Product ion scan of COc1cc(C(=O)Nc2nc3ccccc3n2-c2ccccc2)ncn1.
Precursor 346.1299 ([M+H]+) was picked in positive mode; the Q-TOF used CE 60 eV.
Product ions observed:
[
70.030 (13)
166.066 (22)
167.073 (15)
194.084 (17) = C13H10N2+
195.070 (26)
207.080 (12)
208.087 (22) = C13H10N3+
236.082 (100) = C14H10N3O+
]
CCS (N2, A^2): 179.5
